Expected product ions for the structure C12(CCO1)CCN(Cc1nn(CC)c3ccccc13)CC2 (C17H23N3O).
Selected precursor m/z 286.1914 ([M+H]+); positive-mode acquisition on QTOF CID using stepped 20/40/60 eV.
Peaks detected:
m/z & abundance & Annotation \\
77.039 & 6 & C6H5+ \\
104.050 & 8 &  \\
131.061 & 51 & C8H7N2+ \\
159.093 & 100 & C10H11N2+ \\
286.192 & 12 & C17H24N3O+ \\
